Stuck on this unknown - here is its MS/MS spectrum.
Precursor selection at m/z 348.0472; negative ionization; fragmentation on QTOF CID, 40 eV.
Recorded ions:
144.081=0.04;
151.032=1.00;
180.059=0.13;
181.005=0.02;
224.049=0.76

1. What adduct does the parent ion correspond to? [M-H]-
2. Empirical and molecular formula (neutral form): C17H16ClNO3S
3. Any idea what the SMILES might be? c1cc(C2CN(C(=O)Cc3ccsc3)CC2C(=O)O)ccc1Cl
